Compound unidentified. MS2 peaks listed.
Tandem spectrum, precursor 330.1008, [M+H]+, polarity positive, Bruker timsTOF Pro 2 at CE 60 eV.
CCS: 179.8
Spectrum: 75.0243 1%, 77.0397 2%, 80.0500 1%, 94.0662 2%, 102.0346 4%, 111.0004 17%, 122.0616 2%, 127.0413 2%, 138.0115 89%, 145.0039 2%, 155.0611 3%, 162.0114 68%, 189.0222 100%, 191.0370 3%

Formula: C17H16ClN3O2
Smiles: c1cc(Cl)ccc1-c1nccc(C(=O)N2CC(O)C3(CC3)C2)n1
